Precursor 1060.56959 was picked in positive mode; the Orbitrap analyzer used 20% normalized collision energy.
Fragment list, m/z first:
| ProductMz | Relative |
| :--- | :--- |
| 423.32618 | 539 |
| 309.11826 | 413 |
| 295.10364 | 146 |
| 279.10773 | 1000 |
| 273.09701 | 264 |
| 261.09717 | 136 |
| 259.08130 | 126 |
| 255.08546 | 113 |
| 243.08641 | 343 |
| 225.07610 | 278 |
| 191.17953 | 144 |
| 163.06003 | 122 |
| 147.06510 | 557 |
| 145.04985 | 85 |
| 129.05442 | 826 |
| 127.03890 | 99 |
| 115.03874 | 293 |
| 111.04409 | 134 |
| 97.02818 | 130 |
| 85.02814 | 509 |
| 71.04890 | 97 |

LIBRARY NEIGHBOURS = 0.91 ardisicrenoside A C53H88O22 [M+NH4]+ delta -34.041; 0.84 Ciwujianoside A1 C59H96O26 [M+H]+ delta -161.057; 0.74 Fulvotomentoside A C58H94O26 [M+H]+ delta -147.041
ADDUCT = [M+NH4]+
FORMULA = C52H82O21
CLASS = Terpene glycosides
NP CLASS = Terpenoids > Triterpenoids
SMILES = C=C1CCC2(C(=O)OC3OC(CO)C(O)C(O)C3O)CCC3(C)C(=CCC4C5(C)CCC(OC6OC(CO)C(OC7OC(C)C(O)C(O)C7O)C(OC7OCC(O)C(O)C7O)C6O)C(C)(C)C5CCC43C)C2C1
REPORTED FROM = Euptelea polyandra
